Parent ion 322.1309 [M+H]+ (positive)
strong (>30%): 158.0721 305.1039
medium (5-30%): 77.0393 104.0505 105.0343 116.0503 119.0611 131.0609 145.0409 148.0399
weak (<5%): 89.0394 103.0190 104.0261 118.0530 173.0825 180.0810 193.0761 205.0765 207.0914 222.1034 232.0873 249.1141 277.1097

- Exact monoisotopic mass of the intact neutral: 321.1226
- Formula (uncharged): C17H15N5O2
- Which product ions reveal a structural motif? 105.0343 = benzoyl, 77.0393 = phenyl
- Report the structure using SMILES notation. NC(=O)c1ccc(C(=O)NCc2cccc(-n3cncn3)c2)cc1
- Instrument: Bruker timsTOF Pro 2
- CE: 40 eV
- Collision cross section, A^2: 168.6
